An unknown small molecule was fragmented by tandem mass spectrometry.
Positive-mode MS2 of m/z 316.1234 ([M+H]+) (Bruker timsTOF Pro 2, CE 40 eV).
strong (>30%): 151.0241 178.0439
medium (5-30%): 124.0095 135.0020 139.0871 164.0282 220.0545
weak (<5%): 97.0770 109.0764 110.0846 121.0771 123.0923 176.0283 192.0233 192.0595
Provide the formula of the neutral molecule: C15H17N5OS
Enter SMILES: Cc1n[nH]c(C)c1C1COCCN1c1ncnc2sccc12
